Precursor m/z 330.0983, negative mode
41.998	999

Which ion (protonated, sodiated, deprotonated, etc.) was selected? [M-H]-
Formulas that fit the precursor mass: C15H19F2NO3S (+0.6 ppm), C11H18FN7S2 (+2.0 ppm), C15H17ClF3N3 (-2.2 ppm), C18H21NOS2 (-2.7 ppm), C16H12F3N5 (+3.3 ppm); 32 CHNOPSFCl formulas within 5 ppm
What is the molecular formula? C15H19F2NO3S
Identify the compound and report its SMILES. CC(c1ccccc1)S(=O)(=O)NC(=O)C1CCC(F)(F)CC1
Instrument: Orbitrap ID-X
CE: NCE 60%
